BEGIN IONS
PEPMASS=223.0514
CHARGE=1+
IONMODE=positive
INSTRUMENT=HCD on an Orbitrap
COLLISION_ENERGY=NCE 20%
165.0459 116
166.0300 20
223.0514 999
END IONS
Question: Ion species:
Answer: [M+H]+
Question: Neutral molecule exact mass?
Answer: 222.0441
Question: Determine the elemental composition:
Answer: C10H7FN2O3
Question: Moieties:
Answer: carboxylic acid, benzene ring, pyrimidine, aryl fluoride
Question: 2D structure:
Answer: O=C(O)Cn1cnc2ccc(F)cc2c1=O
Question: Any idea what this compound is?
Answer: 2-(6-fluoro-4-oxo-3,4-dihydroquinazolin-3-yl)acetic acid
